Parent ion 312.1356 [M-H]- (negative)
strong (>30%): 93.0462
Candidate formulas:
C17H19N3O3 (+0.8 ppm), C12H22F3N3OS (-2.2 ppm), C15H24NO4P (-4.5 ppm), C9H24ClN7OS (-7.3 ppm), C9H20FN5O6 (+9.9 ppm); 36 CHNOPSFCl formulas within 10 ppm
Molecular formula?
C17H19N3O3
Q: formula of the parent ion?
C17H18N3O3-
Fragment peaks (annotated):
93.0462 C5H5N2-
Which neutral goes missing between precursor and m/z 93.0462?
C12H13NO3
Anyone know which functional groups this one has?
carboxylic acid, amide, benzene ring
Proposed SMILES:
CCC(CNC(=O)c1cnnc(C)c1)(C(=O)O)c1ccccc1
Instrument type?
Bruker timsTOF Pro 2
Collision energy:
60 eV
CCS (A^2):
174.9
